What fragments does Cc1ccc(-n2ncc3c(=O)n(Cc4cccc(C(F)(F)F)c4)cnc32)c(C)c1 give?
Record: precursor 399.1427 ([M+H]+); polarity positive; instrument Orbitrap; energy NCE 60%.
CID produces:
* 159.0414 1000
* 214.0974 140
* 109.0446 68
* 197.1074 37
